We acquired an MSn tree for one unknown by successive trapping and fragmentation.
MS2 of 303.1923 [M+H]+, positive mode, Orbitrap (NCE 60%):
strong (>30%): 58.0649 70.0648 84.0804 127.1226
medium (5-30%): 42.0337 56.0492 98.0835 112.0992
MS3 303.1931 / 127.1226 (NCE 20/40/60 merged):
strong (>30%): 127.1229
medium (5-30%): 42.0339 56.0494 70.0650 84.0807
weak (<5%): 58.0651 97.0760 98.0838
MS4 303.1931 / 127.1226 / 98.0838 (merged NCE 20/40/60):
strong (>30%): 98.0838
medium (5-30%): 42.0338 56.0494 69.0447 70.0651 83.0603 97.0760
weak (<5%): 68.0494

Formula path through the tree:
C15H23N6O+, minus C8H8N4O gives C7H15N2+, minus C2H5 gives C5H10N2+
- Assigned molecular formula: C15H22N6O
- Identify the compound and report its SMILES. COc1cccc(-c2cn(CCN3CCN(C)CC3)nn2)n1
